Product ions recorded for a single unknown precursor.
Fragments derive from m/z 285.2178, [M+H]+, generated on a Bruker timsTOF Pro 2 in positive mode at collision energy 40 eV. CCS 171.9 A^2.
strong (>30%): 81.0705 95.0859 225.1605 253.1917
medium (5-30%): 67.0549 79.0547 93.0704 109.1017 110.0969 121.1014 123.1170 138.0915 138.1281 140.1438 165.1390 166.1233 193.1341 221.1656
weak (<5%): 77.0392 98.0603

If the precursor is [M+H]+, then M = 285.2178 - 1.0073 = 284.2105 Da.
10 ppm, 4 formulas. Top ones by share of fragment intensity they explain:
C15H28N2O3 +1.9 ppm, 93%
C13H25FN6 -6.9 ppm, 56%
C8H25FN8O2 +7.3 ppm, 30%
C15H28F4 -7.7 ppm, 0%
m/z 225.1605 fits C15H28N2O3 (as C12H21N2O2+) and rules out C13H25FN6.
Fragment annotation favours C15H28N2O3, with a +1.9 ppm error and RDBE of 3.
Annotated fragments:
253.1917 C14H25N2O2+, loss of methanol (CH4O)
225.1605 C12H21N2O2+, loss of C3H8O
193.1341 C11H17N2O+, loss of C4H12O2
166.1233 C10H16NO+, loss of C5H13NO2
95.0859 C7H11+, loss of C8H18N2O3
93.0704 C7H9+, loss of C8H20N2O3
81.0705 C6H9+, loss of C9H20N2O3
79.0547 C6H7+, loss of C9H22N2O3
67.0549 C5H7+, loss of C10H22N2O3
Proposed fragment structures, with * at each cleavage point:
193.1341 *C(*)NC(=O)N1CCC(C2CCC2)CC1
166.1233 *C(=O)N1CCC(C2CCC2)CC1
67.0549 *C(*)C1CCC1
So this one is 4-cyclobutyl-N-(1,3-dimethoxypropan-2-yl)piperidine-1-carboxamide, C15H28N2O3, with SMILES COCC(COC)NC(=O)N1CCC(C2CCC2)CC1.
